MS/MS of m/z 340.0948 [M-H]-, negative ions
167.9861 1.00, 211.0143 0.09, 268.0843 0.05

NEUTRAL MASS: 341.1030
CANDIDATE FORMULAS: C11H20ClF4NO4 (+1.1 ppm), C16H20ClNO5 (-2.7 ppm), C9H20ClN7O3S (-4.7 ppm); 78 CHNOPSFCl formulas within 10 ppm
FORMULA: C16H20ClNO5
PRECURSOR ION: C16H19ClNO5-
GROUPS: carboxylic acid, amide, benzene ring, aryl chloride
NAME: 2-{[3-chloro-4-(2-methylpropoxy)phenyl]carbamoyl}oxolane-2-carboxylic acid
SMILES: c1(Cl)cc(NC(=O)C2(C(=O)O)CCCO2)ccc1OCC(C)C
INSTRUMENT: Bruker timsTOF Pro 2
COLLISION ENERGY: 40 eV
CCS: 188.9
